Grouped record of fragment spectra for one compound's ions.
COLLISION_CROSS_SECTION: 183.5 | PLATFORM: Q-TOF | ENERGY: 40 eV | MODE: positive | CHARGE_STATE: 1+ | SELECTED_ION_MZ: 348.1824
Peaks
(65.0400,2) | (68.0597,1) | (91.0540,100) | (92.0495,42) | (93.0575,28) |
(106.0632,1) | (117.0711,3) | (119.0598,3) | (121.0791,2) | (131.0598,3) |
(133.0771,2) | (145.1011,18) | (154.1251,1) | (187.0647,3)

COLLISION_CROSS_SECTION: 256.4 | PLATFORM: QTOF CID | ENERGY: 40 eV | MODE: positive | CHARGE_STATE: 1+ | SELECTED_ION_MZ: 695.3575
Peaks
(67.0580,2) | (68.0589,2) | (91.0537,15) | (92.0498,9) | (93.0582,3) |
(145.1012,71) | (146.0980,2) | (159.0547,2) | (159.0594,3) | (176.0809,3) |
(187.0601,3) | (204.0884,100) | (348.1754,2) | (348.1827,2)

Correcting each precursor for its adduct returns 347.1751 from 348.1824 as [M+H]+; 347.1751 from 695.3575 as [2M+H]+.
1. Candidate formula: C20H21N5O
2. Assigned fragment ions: from the [2M+H]+ precursor, 204.0884 C9H10N5O+; 187.0601 C9H7N4O+; 145.1012 C11H13+; 92.0498 C6H6N+; 91.0537 C7H7+
3. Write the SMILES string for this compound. O=C(NC(c1ccccc1)C1CCC1)c1cn(Cc2cccnc2)nn1
